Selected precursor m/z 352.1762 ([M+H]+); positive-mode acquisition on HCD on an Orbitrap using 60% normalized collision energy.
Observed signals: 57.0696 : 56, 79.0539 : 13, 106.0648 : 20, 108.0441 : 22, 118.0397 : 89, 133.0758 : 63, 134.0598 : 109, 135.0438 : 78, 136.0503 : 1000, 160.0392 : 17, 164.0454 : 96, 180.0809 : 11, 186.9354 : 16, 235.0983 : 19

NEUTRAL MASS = 351.1695
PRECURSOR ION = C19H22N5O2+
FORMULA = C19H21N5O2
RDBE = 12
NAME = N-{2-methyl-4-[(2-methylpropyl)carbamoyl]phenyl}-1H-pyrazolo[4,3-b]pyridine-5-carboxamide
SMILES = Cc1cc(C(=O)NCC(C)C)ccc1NC(=O)c1ccc2[nH]ncc2n1
